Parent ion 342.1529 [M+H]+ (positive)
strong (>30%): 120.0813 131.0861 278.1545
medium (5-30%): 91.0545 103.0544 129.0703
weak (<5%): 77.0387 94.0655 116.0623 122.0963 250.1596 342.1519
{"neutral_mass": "341.1449", "candidate_formulas": "C20H23NO2S (+2.0 ppm), C10H24N5O6P (-2.3 ppm), C12H19F4N5O2 (-5.5 ppm), C15H21F2N5S (-8.6 ppm); 49 CHNOPSFCl formulas within 10 ppm", "formula": "C20H23NO2S", "fragments": "278.1545 C19H20NO+, 131.0861 C10H11+, 120.0813 C8H10N+", "smiles": "Cc1c(CS(C)=O)cccc1NC(=O)C1CCCc2ccccc21", "instrument": "Bruker timsTOF Pro 2", "collision_energy": "20/40/60 eV combined", "ccs": "177.9"}
